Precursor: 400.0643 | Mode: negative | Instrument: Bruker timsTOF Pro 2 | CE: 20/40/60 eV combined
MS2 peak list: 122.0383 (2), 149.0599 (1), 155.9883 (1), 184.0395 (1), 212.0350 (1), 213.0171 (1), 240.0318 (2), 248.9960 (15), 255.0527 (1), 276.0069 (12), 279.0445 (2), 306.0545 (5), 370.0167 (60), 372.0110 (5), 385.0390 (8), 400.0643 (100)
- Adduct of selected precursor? [M-H]-
- Determine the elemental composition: C17H20ClNO6S
- Name: N-(4-chloro-2,5-dimethoxyphenyl)-2,5-dimethoxy-4-methylbenzene-1-sulfonamide
- Annotated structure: COc1cc(S(=O)(=O)Nc2cc(OC)c(Cl)cc2OC)c(OC)cc1C
